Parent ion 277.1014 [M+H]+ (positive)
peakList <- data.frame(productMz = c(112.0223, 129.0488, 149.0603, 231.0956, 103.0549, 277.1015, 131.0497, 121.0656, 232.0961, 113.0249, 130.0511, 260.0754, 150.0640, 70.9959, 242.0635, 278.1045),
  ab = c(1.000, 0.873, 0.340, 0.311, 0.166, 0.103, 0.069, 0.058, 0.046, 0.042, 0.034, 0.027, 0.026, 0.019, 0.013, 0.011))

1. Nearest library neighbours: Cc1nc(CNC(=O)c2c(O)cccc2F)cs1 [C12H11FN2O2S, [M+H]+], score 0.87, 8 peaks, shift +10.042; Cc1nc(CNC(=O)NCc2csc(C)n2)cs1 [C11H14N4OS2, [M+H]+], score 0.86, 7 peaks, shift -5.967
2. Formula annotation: C14H16N2O2S
3. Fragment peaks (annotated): 231.0956 C13H15N2S+; 149.0603 C9H9O2+; 131.0497 C9H7O+; 129.0488 C5H9N2S+; 121.0656 C8H9O+; 112.0223 C5H6NS+; 103.0549 C8H7+
4. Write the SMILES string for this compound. Cc1nc(CNC(C)(C(=O)O)c2ccccc2)cs1
5. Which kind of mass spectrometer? Bruker timsTOF Pro 2
6. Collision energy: 20 eV
7. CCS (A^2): 162.7
